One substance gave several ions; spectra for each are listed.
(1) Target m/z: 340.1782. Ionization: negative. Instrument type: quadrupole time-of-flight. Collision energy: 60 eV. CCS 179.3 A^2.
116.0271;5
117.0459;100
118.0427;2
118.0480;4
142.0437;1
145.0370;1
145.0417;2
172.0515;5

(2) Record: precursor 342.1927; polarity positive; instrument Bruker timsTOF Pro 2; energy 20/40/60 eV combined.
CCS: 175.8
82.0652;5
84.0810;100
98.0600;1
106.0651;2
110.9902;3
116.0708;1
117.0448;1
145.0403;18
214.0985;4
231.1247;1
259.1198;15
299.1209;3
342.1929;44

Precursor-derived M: 341.1855 from 340.1782 as [M-H]-; 341.1854 from 342.1927 as [M+H]+.
1. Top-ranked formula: C18H23N5O2
2. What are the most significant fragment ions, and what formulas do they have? from the [M+H]+ precursor, 259.1198 C13H15N4O2+, 214.0985 C12H12N3O+, 145.0403 C8H5N2O+, 84.0810 C5H10N+, 82.0652 C5H8N+
3. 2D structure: CN1CCCC1C(=O)NCC1CN(C(=O)c2n[nH]c3ccccc23)C1
